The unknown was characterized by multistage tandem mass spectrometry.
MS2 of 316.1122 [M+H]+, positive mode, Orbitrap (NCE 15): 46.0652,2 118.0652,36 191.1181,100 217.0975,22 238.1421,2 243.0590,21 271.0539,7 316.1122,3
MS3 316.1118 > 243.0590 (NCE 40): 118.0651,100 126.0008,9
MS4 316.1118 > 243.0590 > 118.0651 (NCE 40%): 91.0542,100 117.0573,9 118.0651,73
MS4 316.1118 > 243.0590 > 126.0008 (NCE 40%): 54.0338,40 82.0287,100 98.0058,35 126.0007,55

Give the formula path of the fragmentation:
C16H18N3O2S+ -(C3H7NO)-> C13H11N2OS+ -(C5H3NOS)-> C8H8N+
C16H18N3O2S+ -(C3H7NO)-> C13H11N2OS+ -(C8H7N)-> C5H4NOS+
FORMULA	C16H17N3O2S
SMILES	CCNC(=O)C1Cc2ccccc2N1C(=O)Nc1cccs1
